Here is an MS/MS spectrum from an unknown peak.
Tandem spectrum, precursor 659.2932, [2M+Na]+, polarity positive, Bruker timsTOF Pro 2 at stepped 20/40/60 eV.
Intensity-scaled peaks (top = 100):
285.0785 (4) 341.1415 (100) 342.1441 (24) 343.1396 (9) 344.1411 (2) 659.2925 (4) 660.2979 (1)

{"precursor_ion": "C32H44N8NaO2S2+", "formula": "C16H22N4OS", "rdbe": "8", "groups": "amide; pyrazole; thiazole", "smiles": "Cc1csc(CNC(=O)c2cc(C3CC3)nn2C(C)(C)C)n1", "name": "1-tert-butyl-3-cyclopropyl-N-[(4-methyl-1,3-thiazol-2-yl)methyl]-1H-pyrazole-5-carboxamide"}
